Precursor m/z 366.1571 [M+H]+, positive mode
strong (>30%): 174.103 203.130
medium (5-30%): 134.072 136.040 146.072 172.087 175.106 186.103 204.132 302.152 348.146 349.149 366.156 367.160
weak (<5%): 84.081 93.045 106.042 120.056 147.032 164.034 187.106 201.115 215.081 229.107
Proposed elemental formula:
C19H19N5O3
Molecular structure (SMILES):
O=C(Cc1ccc([N+](=O)[O-])cc1)N1CCCC(c2nnc3ccccn23)C1
Which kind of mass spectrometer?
Bruker timsTOF Pro 2
Which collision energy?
40 eV
CCS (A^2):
174.1
